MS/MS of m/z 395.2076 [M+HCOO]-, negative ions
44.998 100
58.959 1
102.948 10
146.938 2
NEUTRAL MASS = 350.2093
CANDIDATE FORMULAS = C20H30O5 (+0.2 ppm), C13H30N6O3S (-1.7 ppm), C17H31FO6 (-3.1 ppm), C21H31FOS (+4.1 ppm), C13H27FN6O4 (+4.6 ppm); 15 CHNOPSFCl formulas within 5 ppm
FORMULA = C20H30O5
CLASS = Gamma butyrolactones
GROUPS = lactone, alcohol
NAME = Andrographolide
SMILES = OC1CCC2(C)C(CC=C3C(=O)OCC3O)C(=C)CCC2C1(C)CO
MAIN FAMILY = Acanthaceae
INSTRUMENT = Orbitrap ID-X
COLLISION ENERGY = NCE 60%
